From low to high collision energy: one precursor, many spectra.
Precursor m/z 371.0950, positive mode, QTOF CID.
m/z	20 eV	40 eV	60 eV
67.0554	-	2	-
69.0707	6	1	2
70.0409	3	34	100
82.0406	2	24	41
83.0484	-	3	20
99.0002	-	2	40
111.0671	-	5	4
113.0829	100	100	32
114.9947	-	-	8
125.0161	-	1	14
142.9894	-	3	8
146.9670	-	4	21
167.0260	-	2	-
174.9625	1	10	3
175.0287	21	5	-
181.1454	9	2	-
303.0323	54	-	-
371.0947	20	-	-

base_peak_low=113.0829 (C4H9N4+); base_peak_high=70.0409 (C2H4N3+)
Which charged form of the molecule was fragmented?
[M+H]+
For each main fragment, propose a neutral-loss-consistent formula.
303.0323 C10H12ClN4O3S+; 175.0287 C4H7N4O2S+; 146.9670 C5H4ClOS+; 113.0829 C4H9N4+; 99.0002 C5H4Cl+; 83.0484 C5H7O+; 82.0406 C3H4N3+; 70.0409 C2H4N3+
Formula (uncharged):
C15H19ClN4O3S
Any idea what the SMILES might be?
CN(Cc1nnc[nH]1)S(=O)(=O)c1cc(Cl)ccc1OCCC1CC1
Name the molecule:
5-chloro-2-(2-cyclopropylethoxy)-N-methyl-N-[(4H-1,2,4-triazol-3-yl)methyl]benzene-1-sulfonamide
